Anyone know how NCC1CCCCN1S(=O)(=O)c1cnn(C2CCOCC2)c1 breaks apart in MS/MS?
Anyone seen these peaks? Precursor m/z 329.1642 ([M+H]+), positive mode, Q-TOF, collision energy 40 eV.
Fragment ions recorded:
# above 30% of base peak
215.0494
# 5-30%
98.0976 121.0773 130.9918 312.1387
# below 5%
83.0502 96.0818
CCS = 185.1
